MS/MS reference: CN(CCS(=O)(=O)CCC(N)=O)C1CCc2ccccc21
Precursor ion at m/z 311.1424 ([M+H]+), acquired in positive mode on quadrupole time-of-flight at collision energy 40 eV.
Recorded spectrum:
<mz_array>91.055 106.032 115.055 117.070 124.043</mz_array>
<intensity_array>0.056 0.024 0.155 1.000 0.227</intensity_array>
